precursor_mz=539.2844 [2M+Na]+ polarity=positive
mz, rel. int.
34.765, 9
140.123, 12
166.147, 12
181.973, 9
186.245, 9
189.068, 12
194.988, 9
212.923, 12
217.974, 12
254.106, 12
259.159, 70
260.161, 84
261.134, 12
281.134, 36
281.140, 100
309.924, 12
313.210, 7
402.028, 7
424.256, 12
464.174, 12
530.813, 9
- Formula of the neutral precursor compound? C14H18N4O
- Can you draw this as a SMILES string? Cc1ccc2[nH]nc(C(=O)NC(CN)C3CC3)c2c1
- Which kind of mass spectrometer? Bruker timsTOF Pro 2
- CE: 20 eV
- CCS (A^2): 282.9
